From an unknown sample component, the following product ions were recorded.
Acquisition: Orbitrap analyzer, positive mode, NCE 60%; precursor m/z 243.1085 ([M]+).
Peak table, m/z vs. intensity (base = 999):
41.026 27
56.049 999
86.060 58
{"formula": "C9H15N4O4+", "class": "Morpholines", "smiles": "CCOC(=O)Nc1c[n+](N2CCOCC2)no1", "name": "molsidomine"}
